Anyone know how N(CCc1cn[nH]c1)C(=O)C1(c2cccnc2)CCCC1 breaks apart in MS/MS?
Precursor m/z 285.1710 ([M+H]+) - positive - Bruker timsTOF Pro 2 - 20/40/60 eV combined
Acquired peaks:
<mz>285.172 146.097 144.081 132.081 130.066 119.073 118.066 117.058 106.066 95.061 92.050 79.042</mz>
<int>100 68 5 3 2 24 29 3 3 3 8 3</int>
Collision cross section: 164.1
